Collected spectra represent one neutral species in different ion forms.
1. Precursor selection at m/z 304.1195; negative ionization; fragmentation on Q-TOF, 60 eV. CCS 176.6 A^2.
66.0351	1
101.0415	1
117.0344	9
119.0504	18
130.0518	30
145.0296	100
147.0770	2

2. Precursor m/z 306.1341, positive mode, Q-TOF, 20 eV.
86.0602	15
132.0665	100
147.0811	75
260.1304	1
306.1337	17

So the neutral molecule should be 305.1268 from 304.1195 as [M-H]-, 305.1268 from 306.1341 as [M+H]+.
1. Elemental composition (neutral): C16H19NO5
2. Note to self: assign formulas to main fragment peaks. from the [M-H]- precursor, 145.0296 C9H5O2-, 130.0518 C5H8NO3-, 119.0504 C8H7O-, 117.0344 C8H5O-
3. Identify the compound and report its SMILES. O=C(O)C1COCCN1C(=O)Cc1ccc2c(c1)CCCO2
